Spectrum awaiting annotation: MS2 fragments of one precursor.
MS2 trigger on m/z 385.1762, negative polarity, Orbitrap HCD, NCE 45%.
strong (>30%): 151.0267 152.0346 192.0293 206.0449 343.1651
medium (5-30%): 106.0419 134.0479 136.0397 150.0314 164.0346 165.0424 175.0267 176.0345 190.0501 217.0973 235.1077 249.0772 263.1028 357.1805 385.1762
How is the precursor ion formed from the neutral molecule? [M-H]-. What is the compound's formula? C21H26N2O5. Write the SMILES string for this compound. COc1ccc(CC(C)(C)NCC(O)c2cc(O)cc3c2OCC(=O)N3)cc1. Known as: Olodaterol.
